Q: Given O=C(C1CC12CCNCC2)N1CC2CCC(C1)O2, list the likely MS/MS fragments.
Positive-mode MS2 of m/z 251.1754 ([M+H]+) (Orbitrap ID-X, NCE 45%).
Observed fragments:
mz	Int. (%)	Annotation
114.0911	100	C6H12NO+
140.0704	96	C7H10NO2+
222.1490	95	C13H20NO2+
109.0645	83	C7H9O+
138.0911	71	C8H12NO+
81.0696	57	C6H9+
251.1756	28	C14H23N2O2+
110.0961	28	C7H12N+
96.0805	20	C6H10N+
93.0696	17	C7H9+
68.0492	10	C4H6N+
112.0754	10	C6H10NO+
44.0494	10	C2H6N+
82.0285	9	C4H4NO+
120.0805	9	C8H10N+
79.0539	8	C6H7+
